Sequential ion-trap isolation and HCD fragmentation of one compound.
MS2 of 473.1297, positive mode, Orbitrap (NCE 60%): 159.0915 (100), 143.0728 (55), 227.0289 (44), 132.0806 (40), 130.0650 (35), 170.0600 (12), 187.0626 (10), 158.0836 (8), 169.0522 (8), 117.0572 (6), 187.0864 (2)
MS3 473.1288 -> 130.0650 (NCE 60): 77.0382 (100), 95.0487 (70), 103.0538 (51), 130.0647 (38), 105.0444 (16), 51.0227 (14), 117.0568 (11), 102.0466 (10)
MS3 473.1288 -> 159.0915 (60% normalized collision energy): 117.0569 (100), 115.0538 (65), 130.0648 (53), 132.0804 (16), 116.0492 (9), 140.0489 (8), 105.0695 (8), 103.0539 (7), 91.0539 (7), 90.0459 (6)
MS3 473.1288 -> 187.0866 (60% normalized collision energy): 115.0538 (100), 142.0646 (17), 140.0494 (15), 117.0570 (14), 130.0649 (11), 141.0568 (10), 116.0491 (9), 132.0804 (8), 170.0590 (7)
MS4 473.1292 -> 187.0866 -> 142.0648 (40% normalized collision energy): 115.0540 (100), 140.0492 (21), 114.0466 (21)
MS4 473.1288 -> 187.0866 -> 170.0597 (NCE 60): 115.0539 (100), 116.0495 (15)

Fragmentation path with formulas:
C22H19F6N2O3+ -(C13H11F6NO3)-> C9H8N+
C22H19F6N2O3+ -(C12H8F6O3)-> C10H11N2+
C22H19F6N2O3+ -(C11H8F6O2)-> C11H11N2O+ -(CH3NO)-> C10H8N+
C22H19F6N2O3+ -(C11H8F6O2)-> C11H11N2O+ -(H3N)-> C11H8NO+
Adduct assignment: [M+H]+
Based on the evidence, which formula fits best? C22H18F6N2O3
Name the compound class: Carboxylic acids and derivatives / Amino acids, peptides, and analogues
Predicted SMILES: CC(=O)NC(Cc1c[nH]c2ccccc12)C(=O)OCc1cc(C(F)(F)F)cc(C(F)(F)F)c1
